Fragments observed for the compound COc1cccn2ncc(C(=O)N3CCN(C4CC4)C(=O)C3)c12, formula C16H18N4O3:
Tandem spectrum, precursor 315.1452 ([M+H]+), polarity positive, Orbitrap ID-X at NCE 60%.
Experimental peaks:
low [<5%] | 56.049 [C3H6N+]; 79.042 [C5H5N+]; 120.044 [C7H6NO+]
mid [5-30%] | 139.087 [C7H11N2O+]; 160.027 [C8H4N2O2+]
high [>30%] | 175.050 [C9H7N2O2+]; 178.037
